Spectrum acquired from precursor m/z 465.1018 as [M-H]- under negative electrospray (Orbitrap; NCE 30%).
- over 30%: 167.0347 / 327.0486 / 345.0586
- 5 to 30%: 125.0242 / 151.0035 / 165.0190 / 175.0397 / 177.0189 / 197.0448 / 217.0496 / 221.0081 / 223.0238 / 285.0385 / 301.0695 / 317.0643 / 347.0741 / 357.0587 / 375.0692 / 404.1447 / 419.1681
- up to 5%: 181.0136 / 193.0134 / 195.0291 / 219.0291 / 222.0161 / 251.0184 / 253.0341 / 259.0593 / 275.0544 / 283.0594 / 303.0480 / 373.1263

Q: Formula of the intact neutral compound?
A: C21H22O12
Q: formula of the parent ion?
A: C21H21O12-
Q: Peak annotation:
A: 375.0692 C18H15O9-, 345.0586 C17H13O8-, 327.0486 C17H11O7-, 317.0643 C16H13O7-, 223.0238 C10H7O6-, 221.0081 C10H5O6-, 197.0448 C9H9O5-, 167.0347 C8H7O4-
